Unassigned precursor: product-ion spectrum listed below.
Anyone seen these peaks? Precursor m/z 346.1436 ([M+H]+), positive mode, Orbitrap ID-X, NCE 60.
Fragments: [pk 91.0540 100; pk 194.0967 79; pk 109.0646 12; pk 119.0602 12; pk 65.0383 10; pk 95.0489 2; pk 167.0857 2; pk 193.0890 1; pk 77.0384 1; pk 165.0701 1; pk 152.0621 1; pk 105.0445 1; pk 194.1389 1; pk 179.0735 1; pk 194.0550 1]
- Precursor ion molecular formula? C22H20NO3+
- Assign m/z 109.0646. C7H9O+
- Formula: C22H19NO3
- Degrees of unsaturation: 14
- Structure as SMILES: COC(=O)c1ccccc1OC(=Nc1ccc(C)cc1)c1ccccc1
